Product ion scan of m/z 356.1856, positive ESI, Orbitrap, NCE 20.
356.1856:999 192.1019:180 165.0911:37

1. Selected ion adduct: [M+H]+
2. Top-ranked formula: C21H25NO4
3. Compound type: Protoberberine alkaloids and derivatives
4. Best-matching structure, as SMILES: COc1cc2c(cc1OC)C1Cc3ccc(OC)c(OC)c3CN1CC2
5. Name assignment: Rotundine
6. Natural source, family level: Papaveraceae
